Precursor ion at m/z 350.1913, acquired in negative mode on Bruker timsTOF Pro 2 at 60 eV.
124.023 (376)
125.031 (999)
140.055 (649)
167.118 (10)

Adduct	[M-H]-
Formula	C18H29N3O2S
Smiles	CC(=O)NC(CC1CCC1)C(=O)NC(C)c1nc(C(C)(C)C)cs1
